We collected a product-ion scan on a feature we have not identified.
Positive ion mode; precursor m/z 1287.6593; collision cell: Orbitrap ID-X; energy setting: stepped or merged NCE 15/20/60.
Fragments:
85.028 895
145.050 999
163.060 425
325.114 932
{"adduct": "[M+H]+", "neutral_mass": "1286.6507", "precursor_ion": "C60H103O29+", "formula": "C60H102O29", "rdbe": "10", "groups": "alcohol, glycoside, steroid-type tetracycle", "name": "Mogroside V", "smiles": "OC1C(OC2C(OC(CCC(C)C3CCC4(C)C5CC=C6C(CCC(OC7OC(COC8OC(CO)C(O)C(O)C8O)C(O)C(O)C7O)C6(C)C)C5(C)C(O)CC34C)C(C)(C)O)OC(COC3OC(CO)C(O)C(O)C3O)C(O)C2O)OC(CO)C(O)C1O", "main_family": "Cucurbitaceae"}
